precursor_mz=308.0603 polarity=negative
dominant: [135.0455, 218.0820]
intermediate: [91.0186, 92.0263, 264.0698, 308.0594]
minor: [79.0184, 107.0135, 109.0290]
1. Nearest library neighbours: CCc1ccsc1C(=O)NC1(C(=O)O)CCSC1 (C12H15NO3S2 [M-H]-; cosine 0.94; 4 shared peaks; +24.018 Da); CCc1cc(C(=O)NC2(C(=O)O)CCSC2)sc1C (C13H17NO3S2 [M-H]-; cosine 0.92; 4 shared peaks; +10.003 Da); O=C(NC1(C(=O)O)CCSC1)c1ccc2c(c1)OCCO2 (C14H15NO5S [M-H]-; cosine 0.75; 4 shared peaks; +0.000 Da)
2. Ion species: [M-H]-
3. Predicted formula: C14H15NO5S
4. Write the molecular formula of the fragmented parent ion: C14H14NO5S-
5. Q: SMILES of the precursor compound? C(=O)(NC1(C(=O)O)CCSC1)c1cccc2c1OCCO2
6. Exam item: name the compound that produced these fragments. 3-(2,3-dihydro-1,4-benzodioxine-5-amido)thiolane-3-carboxylic acid
7. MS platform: Bruker timsTOF Pro 2
8. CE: 20/40/60 eV combined
9. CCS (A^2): 172.1
